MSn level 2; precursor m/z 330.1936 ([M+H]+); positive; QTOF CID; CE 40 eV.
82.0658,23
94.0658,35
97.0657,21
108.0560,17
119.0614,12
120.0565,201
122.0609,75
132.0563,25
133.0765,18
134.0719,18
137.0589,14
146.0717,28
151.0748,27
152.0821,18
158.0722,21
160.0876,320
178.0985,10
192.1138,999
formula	C17H23N5O2
fragments	192.1138 C10H14N3O+, 160.0876 C9H10N3+, 120.0565 C6H6N3+
smiles	COC1CC(CNCc2cc(C3CC3)no2)N(c2ccncn2)C1
